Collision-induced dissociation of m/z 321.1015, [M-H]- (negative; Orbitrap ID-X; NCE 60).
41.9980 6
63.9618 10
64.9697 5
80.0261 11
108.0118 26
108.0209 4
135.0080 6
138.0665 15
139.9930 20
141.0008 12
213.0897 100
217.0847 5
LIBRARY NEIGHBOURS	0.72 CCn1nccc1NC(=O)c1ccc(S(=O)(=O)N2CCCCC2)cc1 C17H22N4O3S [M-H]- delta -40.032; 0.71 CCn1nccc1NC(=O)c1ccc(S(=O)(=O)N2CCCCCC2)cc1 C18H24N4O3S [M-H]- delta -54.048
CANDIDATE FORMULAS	C13H22O7S (+0.5 ppm), C11H22ClF3N2OS (-1.8 ppm), C14H18N4O3S (-3.7 ppm), C11H20Cl2N6O (+3.8 ppm); 30 CHNOPSFCl formulas within 5 ppm
FORMULA	C14H18N4O3S
GROUPS	amide, sulfonamide, benzene ring, pyrazole
SMILES	Cc1cc(NC(=O)c2ccc(S(=O)(=O)N(C)C)cc2)n(C)n1
